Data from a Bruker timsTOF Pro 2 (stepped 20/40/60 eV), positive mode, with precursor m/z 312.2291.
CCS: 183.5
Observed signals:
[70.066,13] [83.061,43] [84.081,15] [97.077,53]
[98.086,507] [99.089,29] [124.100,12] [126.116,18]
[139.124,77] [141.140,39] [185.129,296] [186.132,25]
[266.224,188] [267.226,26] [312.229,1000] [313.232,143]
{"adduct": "[M+H]+", "formula": "C16H29N3O3", "smiles": "CCC(C(=O)O)N1CCN(CC(=O)NC2CCCCC2)CC1"}
